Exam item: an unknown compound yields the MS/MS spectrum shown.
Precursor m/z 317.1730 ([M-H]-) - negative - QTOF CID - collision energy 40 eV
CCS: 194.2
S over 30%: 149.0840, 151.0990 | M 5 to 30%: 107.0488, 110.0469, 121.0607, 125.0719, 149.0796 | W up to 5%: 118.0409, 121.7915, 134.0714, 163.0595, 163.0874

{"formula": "C15H22N6O2", "groups": "amide, piperidine, pyrazole", "smiles": "c1(C)nn(C)c(C)c1OCC(=O)N1CCCCC1c1nc[nH]n1"}
